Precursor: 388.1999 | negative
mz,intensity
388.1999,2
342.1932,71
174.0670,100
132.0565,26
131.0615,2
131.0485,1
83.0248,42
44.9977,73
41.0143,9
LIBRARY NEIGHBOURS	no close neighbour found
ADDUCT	[M+HCOO]-
FORMULA	C18H25N5O2
FRAGMENTS	342.1932 C18H24N5O2-, 174.0670 C9H8N3O-, 83.0248 C3H3N2O-
SMILES	Cc1nc(-c2cccc(NC(=O)NCCC3CCN(C)CC3)c2)no1
INSTRUMENT	Orbitrap ID-X, MSn scans merged into one pseudo-MS2
COLLISION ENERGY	stepped or merged NCE 15/20/40/60
